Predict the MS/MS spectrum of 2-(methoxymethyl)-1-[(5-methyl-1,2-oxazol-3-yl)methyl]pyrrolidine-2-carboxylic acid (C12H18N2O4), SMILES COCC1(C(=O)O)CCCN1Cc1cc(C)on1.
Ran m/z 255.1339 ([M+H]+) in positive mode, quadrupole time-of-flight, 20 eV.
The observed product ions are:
intense (30-100%)	209.1290
moderate (5-30%)	255.1346	223.1082	177.1028	172.0972	165.1027	140.0710	96.0815
Ion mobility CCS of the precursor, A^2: 155.1
